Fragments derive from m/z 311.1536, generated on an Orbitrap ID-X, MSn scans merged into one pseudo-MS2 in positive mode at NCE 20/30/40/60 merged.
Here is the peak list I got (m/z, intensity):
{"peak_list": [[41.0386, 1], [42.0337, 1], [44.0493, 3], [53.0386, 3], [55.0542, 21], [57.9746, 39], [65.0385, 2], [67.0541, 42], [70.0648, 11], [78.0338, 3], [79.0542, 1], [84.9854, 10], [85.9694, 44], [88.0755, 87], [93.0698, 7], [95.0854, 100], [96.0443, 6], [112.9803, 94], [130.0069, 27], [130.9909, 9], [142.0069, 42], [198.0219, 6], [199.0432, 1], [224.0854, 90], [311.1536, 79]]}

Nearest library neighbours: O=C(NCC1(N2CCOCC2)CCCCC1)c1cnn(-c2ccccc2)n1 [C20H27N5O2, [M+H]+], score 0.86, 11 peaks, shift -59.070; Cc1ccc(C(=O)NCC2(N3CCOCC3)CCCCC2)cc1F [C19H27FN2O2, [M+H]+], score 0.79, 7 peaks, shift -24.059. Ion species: [M+H]+. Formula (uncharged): C14H22N4O2S. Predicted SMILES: O=C(NCC1(N2CCOCC2)CCCCC1)c1cnsn1.
